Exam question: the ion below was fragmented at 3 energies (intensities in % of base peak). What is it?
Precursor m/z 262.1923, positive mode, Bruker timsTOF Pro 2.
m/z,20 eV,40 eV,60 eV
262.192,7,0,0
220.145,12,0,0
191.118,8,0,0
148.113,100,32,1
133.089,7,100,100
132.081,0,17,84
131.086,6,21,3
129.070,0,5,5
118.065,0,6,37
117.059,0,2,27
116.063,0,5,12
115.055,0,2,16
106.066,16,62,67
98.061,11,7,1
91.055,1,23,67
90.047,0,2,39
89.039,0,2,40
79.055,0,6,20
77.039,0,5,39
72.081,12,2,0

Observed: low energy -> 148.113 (C10H14N+) base peak; high energy -> 133.089 (C9H11N+) base peak.
adduct	[M+H]+
formula	C15H23N3O
smiles	C=CCN(C)C(=O)NCc1cccc(NC(C)C)c1
name	3-methyl-3-(prop-2-en-1-yl)-1-({3-[(propan-2-yl)amino]phenyl}methyl)urea
